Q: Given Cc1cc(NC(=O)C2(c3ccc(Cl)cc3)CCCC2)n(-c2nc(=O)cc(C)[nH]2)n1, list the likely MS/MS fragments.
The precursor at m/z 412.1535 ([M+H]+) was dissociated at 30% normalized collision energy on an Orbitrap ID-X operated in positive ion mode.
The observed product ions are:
abundant, above 30% of base peak: m/z 179.0622 [C11H12Cl+],206.1037 [C9H12N5O+]
less abundant, 5-30%: m/z 125.0152 [C7H6Cl+],412.1535 [C21H23ClN5O2+]
low abundance, below 5%: m/z 67.0541 [C5H7+]
